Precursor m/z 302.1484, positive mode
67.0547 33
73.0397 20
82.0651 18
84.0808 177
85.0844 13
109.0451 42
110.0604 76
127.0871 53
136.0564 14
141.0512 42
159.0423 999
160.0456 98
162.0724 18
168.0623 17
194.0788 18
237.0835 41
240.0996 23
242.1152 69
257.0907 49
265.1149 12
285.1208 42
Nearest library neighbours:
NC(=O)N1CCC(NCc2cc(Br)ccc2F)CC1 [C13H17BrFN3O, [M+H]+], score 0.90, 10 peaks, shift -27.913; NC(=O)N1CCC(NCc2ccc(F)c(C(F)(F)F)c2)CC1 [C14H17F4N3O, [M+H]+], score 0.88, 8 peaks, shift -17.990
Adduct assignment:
[M+H]+
Q: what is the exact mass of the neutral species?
301.1402
Composition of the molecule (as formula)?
C14H18F3N3O
Peak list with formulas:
159.0423 C8H6F3+; 110.0604 C6H8NO+; 84.0808 C5H10N+
What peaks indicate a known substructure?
84.0808 = tetrahydropyridinium (piperidine type)
Compound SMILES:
NC(=O)N1CCC(NCc2ccccc2C(F)(F)F)CC1
Which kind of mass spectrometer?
Bruker timsTOF Pro 2
Which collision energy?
40 eV
Collision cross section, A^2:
160.6
